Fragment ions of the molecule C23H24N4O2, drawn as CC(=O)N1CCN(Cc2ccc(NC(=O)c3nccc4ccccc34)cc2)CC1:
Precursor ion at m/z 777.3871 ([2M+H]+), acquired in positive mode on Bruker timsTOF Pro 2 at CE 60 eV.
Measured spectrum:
**high, above 30% of base peak** 261.1019 [C17H13N2O+]
**mid, 5-30%** 128.0510 [C9H6N+] 156.0460 [C10H6NO+]
CCS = 280.9
